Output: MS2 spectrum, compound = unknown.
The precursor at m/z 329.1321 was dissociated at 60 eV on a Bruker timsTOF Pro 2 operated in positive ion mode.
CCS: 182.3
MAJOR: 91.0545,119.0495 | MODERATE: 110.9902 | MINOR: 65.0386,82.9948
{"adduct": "[M+H]+", "neutral_mass": "328.1245", "precursor_ion": "C18H21N2O2S+", "formula": "C18H20N2O2S", "rdbe": "10", "smiles": "Cc1ccc(C(=O)N2CCC(NC(=O)c3ccsc3)CC2)cc1", "name": "N-[1-(4-methylbenzoyl)piperidin-4-yl]thiophene-3-carboxamide"}
